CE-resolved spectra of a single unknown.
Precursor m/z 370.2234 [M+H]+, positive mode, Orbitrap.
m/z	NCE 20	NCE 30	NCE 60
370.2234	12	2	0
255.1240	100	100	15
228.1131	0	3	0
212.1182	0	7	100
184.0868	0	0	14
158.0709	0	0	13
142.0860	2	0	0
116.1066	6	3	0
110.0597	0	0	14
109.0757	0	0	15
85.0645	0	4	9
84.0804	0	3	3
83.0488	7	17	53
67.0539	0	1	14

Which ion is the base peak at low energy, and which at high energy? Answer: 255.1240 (C14H15N4O+) and 212.1182 (C13H14N3+), respectively.
Anyone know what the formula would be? C20H27N5O2
Compound: N-methyl-N-(oxan-4-yl)-4-(3-phenyl-1H-1,2,4-triazol-5-yl)piperidine-1-carboxamide
Report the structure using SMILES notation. CN(C(=O)N1CCC(c2nc(-c3ccccc3)n[nH]2)CC1)C1CCOCC1
